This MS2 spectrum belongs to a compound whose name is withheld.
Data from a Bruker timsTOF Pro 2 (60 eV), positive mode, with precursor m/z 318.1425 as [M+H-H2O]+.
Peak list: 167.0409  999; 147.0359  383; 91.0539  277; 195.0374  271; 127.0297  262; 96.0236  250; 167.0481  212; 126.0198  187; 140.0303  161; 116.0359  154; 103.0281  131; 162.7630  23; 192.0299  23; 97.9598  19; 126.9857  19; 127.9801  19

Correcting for [M+H-H2O]+, the parent compound comes out at 318.1425 + 17.0033 = 335.1458 Da.
Against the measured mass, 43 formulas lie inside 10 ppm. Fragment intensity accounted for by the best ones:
C12H17N9O3 +1.1 ppm, 90%
C17H19F2N3O2 +3.7 ppm, 97%
C14H23F2N3O2S -6.3 ppm, 91%
C13H26N3O3PS +7.6 ppm, 92%
Result: C17H19F2N3O2 explains the most MS/MS signal at +3.7 ppm, RDBE 9.
Breaking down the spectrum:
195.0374 C9H5F2N2O+, loss of C8H13N
167.0409 C8H5F2N2+, loss of C9H13NO
126.0198 C8H2N2+, loss of C9H16F2NO
116.0359 C7H4N2+, loss of C10H14F2NO
91.0539 C7H7+, loss of C10H11F2N3O
Substructures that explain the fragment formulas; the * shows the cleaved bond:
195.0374 *C(=O)c1c(C(F)F)nc2ccccn12
167.0409 *c1c(C(F)F)nc2ccccn12
116.0359 *c1nc2ccccn2c1*
91.0539 *C1(C2(*)CC2)CCC1
Conclusion: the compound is O=C(NCC1(C2(O)CCC2)CC1)c1c(C(F)F)nc2ccccn12, formula C17H19F2N3O2.
